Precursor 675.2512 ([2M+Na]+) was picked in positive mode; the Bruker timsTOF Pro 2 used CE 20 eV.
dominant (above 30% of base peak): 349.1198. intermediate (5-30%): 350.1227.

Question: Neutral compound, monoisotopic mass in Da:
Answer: 326.1300
Question: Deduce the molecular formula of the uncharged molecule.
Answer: C15H22N2O4S
